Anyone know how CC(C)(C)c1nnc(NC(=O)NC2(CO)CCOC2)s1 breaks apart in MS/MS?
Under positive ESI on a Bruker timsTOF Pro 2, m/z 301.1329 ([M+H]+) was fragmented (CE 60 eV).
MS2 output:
{"mz_values": [102.0125, 75.0017, 158.0752, 127.9917, 143.0512, 128.0280, 142.0438, 116.0533, 84.9861, 141.0487, 184.0539, 69.0087, 85.9703, 89.0424],
 "intensity_values": [1000, 651, 396, 249, 167, 156, 94, 64, 57, 45, 35, 34, 33, 25],
 "ann": ["C2H4N3S+", "", "C6H12N3S+", "C3H2N3OS+", "", "", "C5H8N3S+", "", "C2HN2S+", "C6H9N2S+", "C7H10N3OS+", "", "", ""]}
CCS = 171.8
